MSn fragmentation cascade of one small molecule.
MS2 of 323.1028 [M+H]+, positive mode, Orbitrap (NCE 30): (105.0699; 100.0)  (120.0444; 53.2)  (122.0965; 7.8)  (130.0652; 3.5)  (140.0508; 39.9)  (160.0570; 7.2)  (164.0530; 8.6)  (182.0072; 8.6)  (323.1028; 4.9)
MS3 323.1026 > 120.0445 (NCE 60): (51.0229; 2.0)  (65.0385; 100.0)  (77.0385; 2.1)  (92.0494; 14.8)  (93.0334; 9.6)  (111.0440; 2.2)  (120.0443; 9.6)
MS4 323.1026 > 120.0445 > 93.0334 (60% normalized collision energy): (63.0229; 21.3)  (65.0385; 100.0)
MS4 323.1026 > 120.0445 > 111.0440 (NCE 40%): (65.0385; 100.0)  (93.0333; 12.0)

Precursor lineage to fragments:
C16H17F2N2OS+ -(C9H11F2NS)-> C7H6NO+ -(CHN)-> C6H5O+
{"formula": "C16H16F2N2OS", "class": "Benzenoids > Benzene and substituted derivatives > N-phenylthioureas", "smiles": "c1ccccc1CCNC(=S)Nc1ccccc1OC(F)F"}
